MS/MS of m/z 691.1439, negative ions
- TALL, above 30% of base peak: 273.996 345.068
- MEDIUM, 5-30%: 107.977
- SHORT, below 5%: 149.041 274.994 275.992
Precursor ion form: [2M-H]-
Neutral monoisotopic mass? 346.0754
Deduce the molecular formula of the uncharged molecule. C14H19ClN2O4S
Structural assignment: O=C(O)C(CNS(=O)(=O)N1CCCC1)Cc1ccc(Cl)cc1
Instrument: Bruker timsTOF Pro 2
CE: 20/40/60 eV combined
Collision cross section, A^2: 248.6
